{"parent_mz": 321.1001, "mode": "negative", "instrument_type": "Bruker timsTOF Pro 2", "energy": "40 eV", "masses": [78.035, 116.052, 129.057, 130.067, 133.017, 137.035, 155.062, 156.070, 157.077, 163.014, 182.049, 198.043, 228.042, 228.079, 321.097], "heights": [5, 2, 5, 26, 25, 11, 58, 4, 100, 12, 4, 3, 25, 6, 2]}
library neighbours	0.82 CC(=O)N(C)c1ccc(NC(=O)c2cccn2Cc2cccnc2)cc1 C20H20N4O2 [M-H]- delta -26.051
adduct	[M-H]-
candidate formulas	C14H15FN4O4 (-1.1 ppm), C17H14N4O3 (+2.4 ppm), C9H21F2N2O6P (-9.8 ppm); 61 CHNOPSFCl formulas within 10 ppm
formula	C17H14N4O3
fragments	228.079 C12H10N3O2-, 228.042 C11H6N3O3-, 182.049 C11H6N2O-, 163.014 C7H3N2O3-, 157.077 C10H9N2-, 155.062 C10H7N2-, 137.035 C6H5N2O2-, 78.035 C5H4N-
smiles	N(C(=O)c1cccn1Cc1cccnc1)c1cccc([N+](=O)[O-])c1
